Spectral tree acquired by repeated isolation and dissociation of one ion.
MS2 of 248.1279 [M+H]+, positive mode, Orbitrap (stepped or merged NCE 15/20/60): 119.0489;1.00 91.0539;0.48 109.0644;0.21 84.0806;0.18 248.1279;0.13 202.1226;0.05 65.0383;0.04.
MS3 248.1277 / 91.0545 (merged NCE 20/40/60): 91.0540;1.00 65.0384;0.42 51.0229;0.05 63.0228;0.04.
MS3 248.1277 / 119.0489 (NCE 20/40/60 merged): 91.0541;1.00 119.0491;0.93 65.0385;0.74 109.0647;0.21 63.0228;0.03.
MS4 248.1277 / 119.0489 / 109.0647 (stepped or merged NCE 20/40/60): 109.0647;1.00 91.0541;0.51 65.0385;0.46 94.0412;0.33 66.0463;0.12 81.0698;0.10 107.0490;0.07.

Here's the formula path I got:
C14H18NO3+, minus C7H11NO3 gives C7H7+
C14H18NO3+, minus C6H11NO2 gives C8H7O+
1. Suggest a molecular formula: C14H17NO3
2. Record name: 1-(4-METHYLBENZOYL)PIPERIDINE-2-CARBOXYLIC ACID
3. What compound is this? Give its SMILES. Cc1ccc(C(=O)N2CCCCC2C(=O)O)cc1
